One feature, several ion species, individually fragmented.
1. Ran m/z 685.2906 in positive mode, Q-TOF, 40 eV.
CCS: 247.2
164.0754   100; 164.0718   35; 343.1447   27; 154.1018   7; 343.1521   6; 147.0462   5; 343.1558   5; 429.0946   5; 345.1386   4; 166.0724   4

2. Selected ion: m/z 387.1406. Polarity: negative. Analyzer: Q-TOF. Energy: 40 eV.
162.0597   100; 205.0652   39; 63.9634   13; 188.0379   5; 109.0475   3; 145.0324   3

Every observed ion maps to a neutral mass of 342.1417 from 685.2906 as [2M+H]+; 342.1424 from 387.1406 as [M+HCOO]-.
formula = C16H23FN2O3S
fragments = from the [M+HCOO]- precursor, 205.0652 C7H13N2O3S-, 188.0379 C7H10NO3S-, 162.0597 C6H12NO2S-, 109.0475 C7H6F-, 63.9634 O2S-
smiles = C1(CNC(=O)NC(C)Cc2ccc(F)cc2)CCS(=O)(=O)CC1
